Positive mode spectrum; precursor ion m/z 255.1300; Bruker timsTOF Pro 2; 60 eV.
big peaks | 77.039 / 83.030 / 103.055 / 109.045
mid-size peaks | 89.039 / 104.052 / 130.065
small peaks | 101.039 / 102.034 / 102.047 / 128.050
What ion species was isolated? [M+H]+. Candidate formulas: C16H15FN2 (+3.1 ppm), C10H17F3N2O2 (-5.9 ppm), C11H21F2O2P (-7.9 ppm), C12H21ClF2O (-8.6 ppm), C11H24ClO2P (+9.8 ppm); 15 CHNOPSFCl formulas within 10 ppm. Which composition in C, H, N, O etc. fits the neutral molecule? C16H15FN2. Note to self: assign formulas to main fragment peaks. 130.065 C9H8N+; 128.050 C9H6N+; 109.045 C7H6F+; 104.052 C7H6N+; 103.055 C8H7+; 102.034 C7H4N+; 89.039 C7H5+; 77.039 C6H5+. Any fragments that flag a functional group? 109.045 = fluorobenzyl; 77.039 = phenyl. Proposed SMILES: CC(NCc1ccc(F)cc1)c1ccc(C#N)cc1.
